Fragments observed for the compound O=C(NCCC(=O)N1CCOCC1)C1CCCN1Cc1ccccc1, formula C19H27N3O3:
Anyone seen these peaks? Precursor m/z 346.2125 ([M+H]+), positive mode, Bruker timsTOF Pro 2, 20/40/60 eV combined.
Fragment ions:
(91.055, 82) "C7H7+"; (160.113, 100) "C11H14N+"; (259.145, 8) "C15H19N2O2+"; (346.214, 92) "C19H28N3O3+"
CCS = 185.9
